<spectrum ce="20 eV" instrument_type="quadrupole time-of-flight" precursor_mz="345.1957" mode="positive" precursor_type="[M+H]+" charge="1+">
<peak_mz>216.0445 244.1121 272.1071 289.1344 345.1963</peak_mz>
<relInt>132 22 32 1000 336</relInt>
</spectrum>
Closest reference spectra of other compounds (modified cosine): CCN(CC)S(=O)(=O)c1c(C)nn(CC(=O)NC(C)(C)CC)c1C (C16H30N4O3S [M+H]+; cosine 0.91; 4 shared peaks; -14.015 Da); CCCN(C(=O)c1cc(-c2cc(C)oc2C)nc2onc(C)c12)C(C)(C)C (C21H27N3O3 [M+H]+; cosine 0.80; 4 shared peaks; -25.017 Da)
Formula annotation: C15H28N4O3S
What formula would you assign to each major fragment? 289.1344 C11H21N4O3S+; 272.1071 C11H18N3O3S+
Detected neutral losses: C4H8 (butene) to 289.1344, C4H11N (diethylamine) to 272.1071
Structure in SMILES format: CCN(CC)S(=O)(=O)c1c(C)nn(CC(=O)NC(C)(C)C)c1C
